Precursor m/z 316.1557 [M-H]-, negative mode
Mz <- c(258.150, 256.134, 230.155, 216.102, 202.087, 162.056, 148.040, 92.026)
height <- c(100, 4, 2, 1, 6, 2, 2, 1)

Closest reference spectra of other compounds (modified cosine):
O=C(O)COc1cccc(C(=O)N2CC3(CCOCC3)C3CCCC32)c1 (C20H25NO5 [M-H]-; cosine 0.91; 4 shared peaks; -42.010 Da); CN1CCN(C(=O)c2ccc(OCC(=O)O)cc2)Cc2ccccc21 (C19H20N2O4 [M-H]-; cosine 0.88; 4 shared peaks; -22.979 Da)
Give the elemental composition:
C18H23NO4
Which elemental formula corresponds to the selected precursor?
C18H22NO4-
So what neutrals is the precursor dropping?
C2H4O2 (acetic acid) to 256.134
Can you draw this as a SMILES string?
C(=CC)CC1CCCN(C(=O)c2cccc(OCC(=O)O)c2)C1
MS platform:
Bruker timsTOF Pro 2
Which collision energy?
40 eV
Collision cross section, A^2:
176.6
